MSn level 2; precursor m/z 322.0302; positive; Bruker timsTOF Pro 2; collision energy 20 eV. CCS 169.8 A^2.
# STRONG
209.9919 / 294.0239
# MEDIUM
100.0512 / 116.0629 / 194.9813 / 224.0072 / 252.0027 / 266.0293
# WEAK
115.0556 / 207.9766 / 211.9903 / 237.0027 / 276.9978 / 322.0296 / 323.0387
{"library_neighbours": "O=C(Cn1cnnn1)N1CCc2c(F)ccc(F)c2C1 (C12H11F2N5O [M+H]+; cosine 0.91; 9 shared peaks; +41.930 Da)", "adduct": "[M+H]+", "formula": "C12H12BrN5O", "fragments": "252.0027 C11H11BrNO+; 224.0072 C10H11BrN+; 209.9919 C9H9BrN+; 194.9813 C9H8Br+; 116.0629 C9H8+", "groups": "amide; benzene ring; aryl bromide", "smiles": "O=C(Cn1cnnn1)N1CCc2cccc(Br)c2C1"}
